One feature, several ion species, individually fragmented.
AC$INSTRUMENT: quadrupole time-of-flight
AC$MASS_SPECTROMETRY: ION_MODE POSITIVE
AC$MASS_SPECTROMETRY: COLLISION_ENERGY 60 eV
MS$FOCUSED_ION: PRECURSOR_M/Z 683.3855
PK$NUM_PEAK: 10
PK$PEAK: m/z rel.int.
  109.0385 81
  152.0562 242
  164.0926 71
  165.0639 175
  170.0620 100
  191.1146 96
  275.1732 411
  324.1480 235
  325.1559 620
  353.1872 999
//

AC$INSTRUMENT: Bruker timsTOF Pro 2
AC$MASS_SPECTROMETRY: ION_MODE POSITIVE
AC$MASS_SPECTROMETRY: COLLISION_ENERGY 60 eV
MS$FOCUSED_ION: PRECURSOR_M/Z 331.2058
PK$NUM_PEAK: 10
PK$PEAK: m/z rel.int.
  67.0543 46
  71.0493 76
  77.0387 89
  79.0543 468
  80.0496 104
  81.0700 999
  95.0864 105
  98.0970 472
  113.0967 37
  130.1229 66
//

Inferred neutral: 330.1981 from 683.3855 as [2M+Na]+; 330.1985 from 331.2058 as [M+H]+
FORMULA: C16H30N2O3S
FRAGMENTS: from the [M+H]+ precursor, 98.0970 C6H12N+, 95.0864 C7H11+, 81.0700 C6H9+, 80.0496 C5H6N+, 79.0543 C6H7+
SMILES: CCS(=O)C1CCCCC1NC(=O)NCCC1CCCCO1
